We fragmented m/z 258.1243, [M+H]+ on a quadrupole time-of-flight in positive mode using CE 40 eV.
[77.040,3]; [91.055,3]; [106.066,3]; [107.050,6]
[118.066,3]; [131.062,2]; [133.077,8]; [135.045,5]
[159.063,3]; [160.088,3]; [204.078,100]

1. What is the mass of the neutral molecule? 257.1164
2. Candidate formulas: C14H15N3O2 (+2.3 ppm), C13H20ClNO2 (-4.8 ppm), C8H17F2N3O4 (-6.6 ppm); 16 CHNOPSFCl formulas within 10 ppm
3. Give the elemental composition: C14H15N3O2
4. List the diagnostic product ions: 77.040 = phenyl
5. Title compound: cyclobutyl 3-methyl-4-(1H-1,2,4-triazol-1-yl)benzoate
6. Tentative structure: Cc1cc(C(=O)OC2CCC2)ccc1-n1cncn1
